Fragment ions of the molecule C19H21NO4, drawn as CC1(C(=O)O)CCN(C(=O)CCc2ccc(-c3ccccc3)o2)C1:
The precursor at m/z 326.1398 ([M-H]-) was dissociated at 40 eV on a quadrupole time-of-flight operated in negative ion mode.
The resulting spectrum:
large [over 30%]: [128.0721 [C6H10NO2-] 171.0816 [C12H11O-]]
medium [5 to 30%]: [93.0350 [C6H5O-]]
small [up to 5%]: [143.0498 [C10H7O-] 156.0579 [C11H8O-] 169.0661 [C12H9O-]]
CCS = 187.0
